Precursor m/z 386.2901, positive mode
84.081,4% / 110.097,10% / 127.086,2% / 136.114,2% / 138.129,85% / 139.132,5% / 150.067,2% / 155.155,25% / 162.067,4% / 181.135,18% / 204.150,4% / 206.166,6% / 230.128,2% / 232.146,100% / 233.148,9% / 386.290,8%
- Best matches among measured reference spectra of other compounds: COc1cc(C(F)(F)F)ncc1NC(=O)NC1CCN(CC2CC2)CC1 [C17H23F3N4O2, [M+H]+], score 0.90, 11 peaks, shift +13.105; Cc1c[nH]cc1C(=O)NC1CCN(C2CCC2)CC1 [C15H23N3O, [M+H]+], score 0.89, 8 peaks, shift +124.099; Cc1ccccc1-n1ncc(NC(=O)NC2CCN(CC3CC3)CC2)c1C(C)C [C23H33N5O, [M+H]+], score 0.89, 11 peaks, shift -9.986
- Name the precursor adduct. [M+H]+
- Candidate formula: C22H35N5O
- Any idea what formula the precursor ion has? C22H36N5O+
- Anything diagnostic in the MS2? 84.081 = tetrahydropyridinium (piperidine type)
- Canonical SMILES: Cc1cc(NC(=O)NC2CCN(C3CCC3)CC2)cnc1N1CCCCC1C
- MS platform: Bruker timsTOF Pro 2
- Energy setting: 40 eV
- Collision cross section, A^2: 208.3
